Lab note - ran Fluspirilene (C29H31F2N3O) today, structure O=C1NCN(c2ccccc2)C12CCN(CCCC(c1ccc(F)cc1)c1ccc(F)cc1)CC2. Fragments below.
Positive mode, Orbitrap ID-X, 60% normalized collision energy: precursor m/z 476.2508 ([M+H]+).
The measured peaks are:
>30%: 98.060
5-30%: 55.054; 106.065; 109.044
<5%: 44.013; 44.049; 70.065; 110.060; 147.060; 149.075
